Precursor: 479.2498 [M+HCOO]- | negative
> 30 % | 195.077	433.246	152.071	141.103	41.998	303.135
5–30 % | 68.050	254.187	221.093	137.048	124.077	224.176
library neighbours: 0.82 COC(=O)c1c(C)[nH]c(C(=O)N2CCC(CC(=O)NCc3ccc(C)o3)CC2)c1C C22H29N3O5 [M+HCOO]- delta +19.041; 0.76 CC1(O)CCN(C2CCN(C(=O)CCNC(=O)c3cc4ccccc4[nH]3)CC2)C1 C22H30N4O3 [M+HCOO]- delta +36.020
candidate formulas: C21H38O9 (0.0 ppm), C19H38ClF3N2O3 (-1.6 ppm), C22H34N4O5 (-3.0 ppm), C18H30N10O3 (+3.1 ppm); 41 CHNOPSFCl formulas within 5 ppm
formula: C22H34N4O5
fragments: 433.246 C22H33N4O5-, 195.077 C9H11N2O3-, 152.071 C8H10NO2-
diagnostic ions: 41.998 = cyanate
groups: ester; amide; methoxy; tertiary amine; piperidine; morpholine
smiles: COC(=O)c1c(C)[nH]c(C(=O)N2CCC(CC(=O)NCCN3CCOCC3)CC2)c1C
instrument: Orbitrap ID-X, MSn scans merged into one pseudo-MS2
collision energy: merged NCE 15/20/40/60
